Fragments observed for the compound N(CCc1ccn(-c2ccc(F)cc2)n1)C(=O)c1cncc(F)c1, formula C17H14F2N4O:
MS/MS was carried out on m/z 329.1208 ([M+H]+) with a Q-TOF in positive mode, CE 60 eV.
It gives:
[76.0185: 21; 95.0295: 17; 96.0247: 100; 109.0451: 33; 122.0401: 9; 124.0197: 8; 135.0514: 11; 148.0561: 7]
CCS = 175.9
